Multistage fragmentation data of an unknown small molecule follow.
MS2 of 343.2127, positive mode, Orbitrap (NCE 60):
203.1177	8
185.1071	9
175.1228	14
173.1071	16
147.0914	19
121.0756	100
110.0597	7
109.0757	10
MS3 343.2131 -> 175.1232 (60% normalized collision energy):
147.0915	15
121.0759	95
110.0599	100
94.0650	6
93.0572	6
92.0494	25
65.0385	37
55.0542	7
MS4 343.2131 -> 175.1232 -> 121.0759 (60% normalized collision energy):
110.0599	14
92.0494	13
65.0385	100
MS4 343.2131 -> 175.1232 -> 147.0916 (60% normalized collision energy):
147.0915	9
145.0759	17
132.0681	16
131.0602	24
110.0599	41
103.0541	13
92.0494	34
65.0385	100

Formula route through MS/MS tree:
C19H27N4O2+ -(C8H12N2O2)-> C11H15N2+ -(C4H6)-> C7H9N2+
C19H27N4O2+ -(C8H12N2O2)-> C11H15N2+ -(C2H4)-> C9H11N2+
ADDUCT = [M+H]+
FORMULA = C19H26N4O2
SMILES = Cc1ccc(N2CCC(C(=O)N3CCN(C4CC4)C(=O)C3)CC2)nc1
NAME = 1-cyclopropyl-4-[1-(5-methylpyridin-2-yl)piperidine-4-carbonyl]piperazin-2-one
